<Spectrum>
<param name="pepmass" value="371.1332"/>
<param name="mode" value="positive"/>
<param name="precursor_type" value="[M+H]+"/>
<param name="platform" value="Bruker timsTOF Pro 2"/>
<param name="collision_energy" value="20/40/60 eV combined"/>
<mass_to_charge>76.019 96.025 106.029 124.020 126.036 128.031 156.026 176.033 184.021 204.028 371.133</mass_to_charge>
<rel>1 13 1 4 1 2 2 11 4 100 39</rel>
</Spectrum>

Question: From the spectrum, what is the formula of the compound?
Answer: C16H17F3N4O3
Question: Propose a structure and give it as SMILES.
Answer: Cc1noc(C2CCN(C(=O)c3cccnc3OCC(F)(F)F)CC2)n1
